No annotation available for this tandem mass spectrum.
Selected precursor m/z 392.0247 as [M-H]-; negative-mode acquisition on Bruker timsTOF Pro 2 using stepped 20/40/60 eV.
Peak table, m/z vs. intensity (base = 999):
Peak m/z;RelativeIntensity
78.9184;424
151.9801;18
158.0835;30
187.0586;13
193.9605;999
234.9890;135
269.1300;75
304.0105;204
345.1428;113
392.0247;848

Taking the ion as [M-H]-, the neutral mass is 392.0247 + 1.0073 = 393.0320 Da.
Allowing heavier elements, C16H16BrN3O4 fits at -1.1 ppm (RDBE 10).
Subformula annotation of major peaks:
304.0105 C13H11BrN3O-, loss of C3H4O3
234.9890 C10H8BrN2-, loss of C6H7NO4
78.9184 Br-, loss of C16H15N3O4; bromide
Likely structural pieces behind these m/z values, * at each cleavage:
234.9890 *c1cc(C)n(-c2ccc(Br)cc2)n1
Identified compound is 4-[1-(4-bromophenyl)-5-methyl-1H-pyrazole-3-carbonyl]morpholine-2-carboxylic acid; C16H16BrN3O4; n1(-c2ccc(Br)cc2)nc(C(=O)N2CCOC(C(=O)O)C2)cc1C
